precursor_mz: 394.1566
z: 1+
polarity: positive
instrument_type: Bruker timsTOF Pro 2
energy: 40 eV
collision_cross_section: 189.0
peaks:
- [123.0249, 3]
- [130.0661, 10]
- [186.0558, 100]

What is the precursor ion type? [M+H]+
Which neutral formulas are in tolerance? C16H28ClN3O4S (+1.1 ppm), C22H20FN3O3 (+1.2 ppm), C16H31Cl2F2NOS (+5.5 ppm), C18H16FN9O (+8.0 ppm); 122 CHNOPSFCl formulas within 10 ppm
Provide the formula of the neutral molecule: C22H20FN3O3
Annotated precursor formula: C22H21FN3O3+
Candidate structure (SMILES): n1c(O)c(C(=O)N2CCN(C(=O)c3ccc(F)cc3)CC2)c(C)c2ccccc12
